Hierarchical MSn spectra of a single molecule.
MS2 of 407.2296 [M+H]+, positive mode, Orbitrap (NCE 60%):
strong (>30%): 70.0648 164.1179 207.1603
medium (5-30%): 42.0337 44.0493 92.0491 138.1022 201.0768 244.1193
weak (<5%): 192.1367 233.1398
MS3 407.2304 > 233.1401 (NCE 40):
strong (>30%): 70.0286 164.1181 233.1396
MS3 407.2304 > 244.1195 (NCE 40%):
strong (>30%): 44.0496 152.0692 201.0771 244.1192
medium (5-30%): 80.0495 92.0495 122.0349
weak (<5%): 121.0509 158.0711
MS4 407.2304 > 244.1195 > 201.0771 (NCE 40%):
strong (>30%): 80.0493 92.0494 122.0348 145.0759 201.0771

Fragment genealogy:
C21H27N8O+ -(C9H10N4)-> C12H17N4O+
C21H27N8O+ -(C9H13N3)-> C12H14N5O+ -(C2H5N)-> C10H9N4O+
formula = C21H26N8O
smiles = CC1c2nnc(C3CCCC3)n2CCN1C(=O)Nc1ccn(Cc2ccncc2)n1
